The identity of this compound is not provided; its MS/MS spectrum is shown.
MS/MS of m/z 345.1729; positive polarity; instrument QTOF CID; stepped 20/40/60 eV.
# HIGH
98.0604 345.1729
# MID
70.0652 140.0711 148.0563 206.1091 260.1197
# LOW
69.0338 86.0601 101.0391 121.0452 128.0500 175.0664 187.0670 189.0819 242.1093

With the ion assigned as [M+H]+, the free molecule has mass 345.1729 - 1.0073 = 344.1656.
Mass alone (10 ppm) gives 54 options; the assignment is C18H21FN4O2, error +2.2 ppm, RDBE 10.
Explaining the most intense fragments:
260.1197 C14H15FN3O+, loss of C4H7NO
206.1091 C11H13FN3+, loss of C7H9NO2
189.0819 C11H10FN2+, loss of C7H12N2O2
148.0563 C9H7FN+, loss of C9H15N3O2
140.0711 C7H10NO2+, loss of C11H12FN3
98.0604 C5H8NO+, loss of C13H14FN3O
70.0652 C4H8N+, loss of C14H14FN3O2; pyrrolinium (proline/pyrrolidine immonium)
Suggested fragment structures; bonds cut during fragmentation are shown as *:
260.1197 *CCC(=O)NCc1cc(F)ccc1-n1ccnc1C
206.1091 *NCc1cc(F)ccc1-n1ccnc1C
189.0819 *Cc1cc(F)ccc1-n1ccnc1C
140.0711 *C(=O)CCN1CCCC1=O
Pretty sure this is Cc1nccn1-c1ccc(F)cc1CNC(=O)CCN1CCCC1=O - formula checks out as C18H21FN4O2.
